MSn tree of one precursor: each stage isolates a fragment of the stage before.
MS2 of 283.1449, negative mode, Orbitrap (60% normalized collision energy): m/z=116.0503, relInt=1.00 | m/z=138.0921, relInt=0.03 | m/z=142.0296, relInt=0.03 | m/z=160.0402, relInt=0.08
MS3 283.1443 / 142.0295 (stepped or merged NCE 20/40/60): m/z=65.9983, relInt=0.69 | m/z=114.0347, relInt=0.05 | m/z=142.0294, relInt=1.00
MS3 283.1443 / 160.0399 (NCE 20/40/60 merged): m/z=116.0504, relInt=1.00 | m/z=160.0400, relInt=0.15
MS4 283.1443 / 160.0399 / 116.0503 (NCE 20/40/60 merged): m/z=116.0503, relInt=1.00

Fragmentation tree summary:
C17H19N2O2-, minus C8H15NO gives C9H4NO-
C17H19N2O2-, minus C8H13N gives C9H6NO2-, minus CO2 gives C8H6N-
adduct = [M-H]-
formula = C17H20N2O2
smiles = CN1C2CCC1CC(OC(=O)c1c[nH]c3ccccc13)C2
name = tropisetron
